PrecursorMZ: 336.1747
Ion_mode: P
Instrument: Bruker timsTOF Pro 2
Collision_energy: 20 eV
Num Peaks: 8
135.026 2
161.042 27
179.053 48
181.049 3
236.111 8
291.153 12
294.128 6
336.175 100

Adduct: [M+H]+
Formula: C17H25N3O2S
Smiles: CC(C)Sc1ccccc1C(=O)N1CCCN(CC(N)=O)CC1
